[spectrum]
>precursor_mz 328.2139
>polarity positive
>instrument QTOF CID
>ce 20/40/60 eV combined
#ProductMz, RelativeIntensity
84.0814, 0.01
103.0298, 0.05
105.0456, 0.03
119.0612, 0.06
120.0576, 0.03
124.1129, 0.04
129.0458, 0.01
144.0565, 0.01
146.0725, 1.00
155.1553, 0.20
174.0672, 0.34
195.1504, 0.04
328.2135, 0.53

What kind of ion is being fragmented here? [M+H]+
Enter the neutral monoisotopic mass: 327.2059
Which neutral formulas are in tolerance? C18H25N5O (+2.2 ppm), C14H30FNO6 (+2.8 ppm), C16H30N3O2P (-2.9 ppm), C10H29N7O3S (+4.2 ppm), C15H31F2NO2S (+6.9 ppm); 17 CHNOPSFCl formulas within 10 ppm
What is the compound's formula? C18H25N5O
Suggested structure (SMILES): CN(CC(=O)N1CCCC1C1CCCN1C)c1ccc(C#N)cn1
